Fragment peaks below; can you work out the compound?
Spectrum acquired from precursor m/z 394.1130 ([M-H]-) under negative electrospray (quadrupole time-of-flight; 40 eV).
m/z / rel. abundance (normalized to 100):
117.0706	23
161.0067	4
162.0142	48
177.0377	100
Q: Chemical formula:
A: C22H21NO4S
Q: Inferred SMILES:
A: C(=O)(c1sc2ccc(OC)cc2c1C)N1CC(C(=O)O)C(c2ccccc2)C1
